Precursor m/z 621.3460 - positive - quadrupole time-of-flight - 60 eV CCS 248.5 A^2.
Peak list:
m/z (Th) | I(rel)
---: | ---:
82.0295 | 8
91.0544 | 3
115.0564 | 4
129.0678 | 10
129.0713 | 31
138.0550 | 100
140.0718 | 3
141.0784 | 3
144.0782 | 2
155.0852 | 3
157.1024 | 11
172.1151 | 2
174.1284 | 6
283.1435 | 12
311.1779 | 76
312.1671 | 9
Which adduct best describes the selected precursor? [2M+H]+
Candidate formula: C19H22N2O2
What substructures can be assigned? amide; benzene ring
Give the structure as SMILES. CCc1onc(C)c1C(=O)N1Cc2ccccc2C2(CCC2)C1
